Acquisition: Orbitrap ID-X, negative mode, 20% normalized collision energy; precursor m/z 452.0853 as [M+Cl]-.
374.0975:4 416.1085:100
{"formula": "C20H20FN3O4S", "precursor_ion": "C20H20ClFN3O4S-", "smiles": "CC(=O)Nc1onc(C)c1-c1ccc(C)c(S(=O)(=O)Nc2ccc(F)cc2C)c1", "name": "N-(4-{3-[(4-FLUORO-2-METHYLPHENYL)SULFAMOYL]-4-METHYLPHENYL}-3-METHYL-1,2-OXAZOL-5-YL)ACETAMIDE"}
